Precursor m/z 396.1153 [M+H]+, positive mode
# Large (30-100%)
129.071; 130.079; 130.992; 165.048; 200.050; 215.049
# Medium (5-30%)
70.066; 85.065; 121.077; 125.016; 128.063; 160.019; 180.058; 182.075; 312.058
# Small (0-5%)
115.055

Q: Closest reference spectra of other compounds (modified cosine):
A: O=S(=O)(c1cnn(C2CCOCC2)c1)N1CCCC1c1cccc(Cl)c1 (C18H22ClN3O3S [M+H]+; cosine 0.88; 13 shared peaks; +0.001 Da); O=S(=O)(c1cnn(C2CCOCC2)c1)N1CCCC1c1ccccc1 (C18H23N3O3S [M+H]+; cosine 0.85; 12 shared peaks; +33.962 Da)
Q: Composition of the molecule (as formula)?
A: C18H22ClN3O3S
Q: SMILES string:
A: O=S(=O)(c1cnn(C2CCOCC2)c1)N1CCCC1c1ccccc1Cl
Q: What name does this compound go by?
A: 4-{[2-(2-chlorophenyl)pyrrolidin-1-yl]sulfonyl}-1-(oxan-4-yl)-1H-pyrazole
Q: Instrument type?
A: Bruker timsTOF Pro 2
Q: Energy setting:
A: 40 eV
Q: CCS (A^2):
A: 183.9
